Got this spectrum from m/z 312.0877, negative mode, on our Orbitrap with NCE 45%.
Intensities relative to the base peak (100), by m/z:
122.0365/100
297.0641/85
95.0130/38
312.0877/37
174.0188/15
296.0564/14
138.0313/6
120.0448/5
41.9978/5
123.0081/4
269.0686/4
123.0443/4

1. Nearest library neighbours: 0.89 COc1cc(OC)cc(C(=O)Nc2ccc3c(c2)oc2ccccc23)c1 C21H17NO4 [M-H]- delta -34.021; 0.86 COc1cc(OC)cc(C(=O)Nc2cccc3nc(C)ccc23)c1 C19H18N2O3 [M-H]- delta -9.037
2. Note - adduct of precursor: [M-H]-
3. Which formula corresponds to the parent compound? C17H15NO5
4. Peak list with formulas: 297.0641 C16H11NO5-, 174.0188 C9H4NO3-, 122.0365 C7H6O2-
5. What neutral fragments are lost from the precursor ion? CH3 (a methyl radical) to 297.0641
6. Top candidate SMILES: COc1cc(OC)cc(C(=O)Nc2ccc3c(c2)COC3=O)c1
